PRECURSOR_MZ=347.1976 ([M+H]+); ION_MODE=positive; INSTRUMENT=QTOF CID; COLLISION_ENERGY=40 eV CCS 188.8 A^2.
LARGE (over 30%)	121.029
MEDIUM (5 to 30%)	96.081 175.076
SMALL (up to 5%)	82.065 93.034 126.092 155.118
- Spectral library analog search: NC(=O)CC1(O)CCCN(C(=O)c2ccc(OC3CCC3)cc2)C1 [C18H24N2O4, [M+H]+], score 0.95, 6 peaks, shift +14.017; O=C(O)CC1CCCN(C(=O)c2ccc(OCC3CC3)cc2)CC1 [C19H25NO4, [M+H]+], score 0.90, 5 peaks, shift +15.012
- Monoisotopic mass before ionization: 346.1893
- Candidate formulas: C14H29F3N2O2S (+0.4 ppm), C19H26N2O4 (+3.1 ppm), C17H28F2N2OS (+3.7 ppm); 38 CHNOPSFCl formulas within 10 ppm
- Which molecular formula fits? C19H26N2O4
- Parent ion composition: C19H27N2O4+
- For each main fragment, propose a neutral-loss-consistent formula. 175.076 C11H11O2+, 121.029 C7H5O2+, 96.081 C6H10N+
- What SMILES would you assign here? CNC(=O)CC1(O)CCCN(C(=O)c2ccc(OC3CCC3)cc2)C1
